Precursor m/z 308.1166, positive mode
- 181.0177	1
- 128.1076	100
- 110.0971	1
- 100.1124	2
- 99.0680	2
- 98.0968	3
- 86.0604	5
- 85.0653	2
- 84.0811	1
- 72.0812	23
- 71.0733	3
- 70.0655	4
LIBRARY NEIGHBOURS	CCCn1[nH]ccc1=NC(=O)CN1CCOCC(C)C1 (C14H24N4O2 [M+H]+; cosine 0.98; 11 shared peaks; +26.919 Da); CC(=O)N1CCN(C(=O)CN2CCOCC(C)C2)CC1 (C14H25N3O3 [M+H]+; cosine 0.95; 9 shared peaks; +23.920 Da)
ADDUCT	[M+H]+
FORMULA	C15H18ClN3O2
PRECURSOR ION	C15H19ClN3O2+
FRAGMENTS	128.1076 C7H14NO+; 98.0968 C6H12N+; 86.0604 C4H8NO+; 72.0812 C4H10N+; 70.0655 C4H8N+
SMILES	c12ccc(Cl)cc1c(=O)[nH]c(CN1CCOCC(C)C1)n2
INSTRUMENT	Bruker timsTOF Pro 2
COLLISION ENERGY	40 eV
CCS	170.4
